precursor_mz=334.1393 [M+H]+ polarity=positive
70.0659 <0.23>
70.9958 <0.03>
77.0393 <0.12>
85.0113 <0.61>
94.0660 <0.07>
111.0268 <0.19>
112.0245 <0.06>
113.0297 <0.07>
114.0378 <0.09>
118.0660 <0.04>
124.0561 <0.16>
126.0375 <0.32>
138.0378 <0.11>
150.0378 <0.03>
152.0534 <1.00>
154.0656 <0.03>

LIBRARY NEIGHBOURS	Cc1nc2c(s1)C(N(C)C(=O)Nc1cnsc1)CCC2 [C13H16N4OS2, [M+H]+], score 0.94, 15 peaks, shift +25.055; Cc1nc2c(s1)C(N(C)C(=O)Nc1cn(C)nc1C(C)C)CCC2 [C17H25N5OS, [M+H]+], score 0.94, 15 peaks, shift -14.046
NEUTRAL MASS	333.1311
FORMULA	C17H20FN3OS
RDBE	9
SMILES	Cc1nc2c(s1)C(N(C)C(=O)Nc1ccc(F)cc1C)CCC2
INSTRUMENT	Bruker timsTOF Pro 2
COLLISION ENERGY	60 eV
CCS	181.8
